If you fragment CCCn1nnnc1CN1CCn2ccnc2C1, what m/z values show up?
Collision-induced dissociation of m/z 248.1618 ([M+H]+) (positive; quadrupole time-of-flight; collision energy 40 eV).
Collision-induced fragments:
intense (above 30% of base peak): 109.0771, 136.0877 | moderate (5-30%): 83.0623, 95.0612, 96.0692, 107.0614, 163.0984 | faint (below 5%): 81.0456
